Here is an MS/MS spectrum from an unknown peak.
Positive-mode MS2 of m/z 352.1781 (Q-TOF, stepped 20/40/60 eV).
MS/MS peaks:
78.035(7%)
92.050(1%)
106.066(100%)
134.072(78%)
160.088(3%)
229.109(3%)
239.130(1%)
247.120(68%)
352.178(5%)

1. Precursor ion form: [M+H]+
2. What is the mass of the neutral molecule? 351.1695
3. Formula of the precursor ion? C19H22N5O2+
4. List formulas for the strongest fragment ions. 247.120 C12H15N4O2+, 160.088 C9H10N3+, 134.072 C7H8N3+, 106.066 C7H8N+, 78.035 C5H4N+
5. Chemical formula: C19H21N5O2
6. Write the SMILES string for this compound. CC(=O)NC(C)C(=O)Nc1nc2ccccc2n1CCc1ccccn1
